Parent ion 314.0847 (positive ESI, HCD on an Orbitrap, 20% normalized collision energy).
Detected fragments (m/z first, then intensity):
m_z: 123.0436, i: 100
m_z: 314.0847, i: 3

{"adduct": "[M+H-H2O]+", "formula": "C17H17NO4S", "smiles": "Cc1cc(C(=O)NCC(O)(c2ccsc2)c2ccco2)c(C)o1"}
